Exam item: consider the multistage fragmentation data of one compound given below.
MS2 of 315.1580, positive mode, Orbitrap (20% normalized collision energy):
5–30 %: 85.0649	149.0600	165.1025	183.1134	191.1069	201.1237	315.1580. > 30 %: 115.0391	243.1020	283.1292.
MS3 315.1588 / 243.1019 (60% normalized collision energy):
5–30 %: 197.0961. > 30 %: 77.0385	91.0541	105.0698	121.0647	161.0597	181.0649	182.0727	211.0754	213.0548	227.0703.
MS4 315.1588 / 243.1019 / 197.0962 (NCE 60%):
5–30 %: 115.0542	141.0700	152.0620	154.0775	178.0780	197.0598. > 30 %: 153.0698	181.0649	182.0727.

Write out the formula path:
C19H23O4+, minus C4H8O gives C15H15O3+, minus CH2O2 gives C14H13O+
- Fragmented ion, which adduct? [M+H-H2O]+
- Neutral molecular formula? C19H24O5
- Structure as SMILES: c1c(O)cc(C)cc1Oc1cc(C)c(CC(O)C(C)(C)O)c(O)c1
